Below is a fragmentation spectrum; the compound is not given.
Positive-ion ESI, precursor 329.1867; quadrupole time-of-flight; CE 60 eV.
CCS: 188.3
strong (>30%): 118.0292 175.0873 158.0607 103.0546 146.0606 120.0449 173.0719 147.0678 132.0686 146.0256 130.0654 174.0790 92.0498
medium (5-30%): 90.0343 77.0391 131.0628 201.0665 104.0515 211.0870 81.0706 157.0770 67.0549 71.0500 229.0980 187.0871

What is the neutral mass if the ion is [M+H]+? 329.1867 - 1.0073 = 328.1794 Da.
How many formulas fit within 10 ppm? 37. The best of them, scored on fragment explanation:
C19H24N2O3 +2.2 ppm, 91%
C12H21FN8O2 +6.9 ppm, 79%
C14H22F2N6O -8.8 ppm, 76%
C19H24N2O3 was retained as the molecular formula: +2.2 ppm, RDBE 9, best fragment agreement.
Main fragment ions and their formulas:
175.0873 C10H11N2O+, loss of C9H14O2
158.0607 C10H8NO+, loss of C9H17NO2
146.0606 C9H8NO+, loss of C10H17NO2
120.0449 C7H6NO+, loss of C12H19NO2
118.0292 C7H4NO+, loss of C12H21NO2
Likely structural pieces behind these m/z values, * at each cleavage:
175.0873 *Nc1cccc(-c2ncc(C)o2)c1
158.0607 *c1cccc(-c2ncc(C)o2)c1
120.0449 *C(=O)Nc1cccc(*)c1
118.0292 *C(=O)Nc1cccc(*)c1
The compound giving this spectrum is rac-(2R,3R)-N-[3-(5-methyl-1,3-oxazol-2-yl)phenyl]-2-(propan-2-yl)oxane-3-carboxamide, C19H24N2O3, SMILES Cc1cnc(-c2cccc(NC(=O)C3CCCOC3C(C)C)c2)o1.
